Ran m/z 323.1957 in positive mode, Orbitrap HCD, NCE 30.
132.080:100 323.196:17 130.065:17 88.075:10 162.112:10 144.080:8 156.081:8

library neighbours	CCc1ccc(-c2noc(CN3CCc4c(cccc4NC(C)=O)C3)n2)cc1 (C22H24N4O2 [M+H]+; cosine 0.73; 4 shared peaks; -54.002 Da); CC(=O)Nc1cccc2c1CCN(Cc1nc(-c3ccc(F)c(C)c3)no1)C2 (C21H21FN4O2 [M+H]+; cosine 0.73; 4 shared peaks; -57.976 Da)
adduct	[M+H]+
neutral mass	322.1893
candidate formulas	C17H26N2O4 (-2.6 ppm), C17H29ClF2O (+2.9 ppm), C15H25F3N2O2 (+5.0 ppm); 11 CHNOPSFCl formulas within 5 ppm
formula	C17H26N2O4
rdbe	6
groups	alcohol; methoxy; tertiary amine; benzene ring; indole
smiles	COCC(O)CN(CCO)CC(O)Cn1ccc2ccccc21
name	1-[(2-HYDROXY-3-METHOXYPROPYL)(2-HYDROXYETHYL)AMINO]-3-(1H-INDOL-1-YL)PROPAN-2-OL
